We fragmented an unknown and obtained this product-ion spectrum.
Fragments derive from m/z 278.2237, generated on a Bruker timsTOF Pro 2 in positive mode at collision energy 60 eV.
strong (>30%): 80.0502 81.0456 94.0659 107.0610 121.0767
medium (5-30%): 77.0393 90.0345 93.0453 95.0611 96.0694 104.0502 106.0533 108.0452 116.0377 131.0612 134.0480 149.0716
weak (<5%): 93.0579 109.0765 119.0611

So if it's [M+H]+, the molecule itself is 278.2237 - 1.0073 = 277.2164 Da.
Filtering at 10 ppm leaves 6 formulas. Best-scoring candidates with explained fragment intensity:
C13H28FN3O2 -0.5 ppm, 0%
C14H32NO2P -2.3 ppm, 0%
C15H32ClNO -3.0 ppm, 0%
C16H27N3O +3.6 ppm, 93%
C9H24FN9 +9.2 ppm, 2%
Best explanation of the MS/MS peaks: C16H27N3O (+3.6 ppm, RDBE 5).
Consistent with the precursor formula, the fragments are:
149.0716 C8H9N2O+, loss of C8H19N
131.0612 C8H7N2+, loss of C8H21NO
121.0767 C7H9N2+, loss of C9H19NO
107.0610 C6H7N2+, loss of C10H21NO
104.0502 C7H6N+, loss of C9H22N2O
95.0611 C5H7N2+, loss of C11H21NO
94.0659 C6H8N+, loss of C10H20N2O
81.0456 C4H5N2+, loss of C12H23NO
80.0502 C5H6N+, loss of C11H22N2O
Record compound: rac-(1R,2R)-N,N-dibutyl-2-(1-methyl-1H-imidazol-5-yl)cyclopropane-1-carboxamide [C16H27N3O] c1(C2CC2C(=O)N(CCCC)CCCC)cncn1C
